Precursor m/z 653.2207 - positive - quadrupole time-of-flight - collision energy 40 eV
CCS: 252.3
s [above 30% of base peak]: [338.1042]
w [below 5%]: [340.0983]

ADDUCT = [2M+Na]+
FORMULA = C15H17N5OS
FRAGMENTS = 338.1042 C15H17N5NaOS+
RDBE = 10
